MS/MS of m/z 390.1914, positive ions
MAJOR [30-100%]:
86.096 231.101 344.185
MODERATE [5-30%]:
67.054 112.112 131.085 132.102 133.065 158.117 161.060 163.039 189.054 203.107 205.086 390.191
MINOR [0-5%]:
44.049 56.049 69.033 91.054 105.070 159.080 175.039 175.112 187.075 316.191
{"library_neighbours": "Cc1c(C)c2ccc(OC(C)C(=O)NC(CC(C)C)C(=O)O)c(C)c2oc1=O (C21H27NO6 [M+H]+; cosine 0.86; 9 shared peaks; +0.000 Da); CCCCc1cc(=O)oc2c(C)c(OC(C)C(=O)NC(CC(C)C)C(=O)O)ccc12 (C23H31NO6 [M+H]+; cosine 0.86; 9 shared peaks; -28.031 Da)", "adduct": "[M+H]+", "formula": "C21H27NO6", "smiles": "CCCc1cc(=O)oc2cc(OC(C)C(=O)NC(CC(C)C)C(=O)O)ccc12", "name": "(2S)-4-methyl-2-(2-((2-oxo-4-propyl-2H-chromen-7-yl)oxy)propanamido)pentanoic acid", "instrument": "Orbitrap ID-X", "collision_energy": "stepped or merged NCE 20/30/60"}
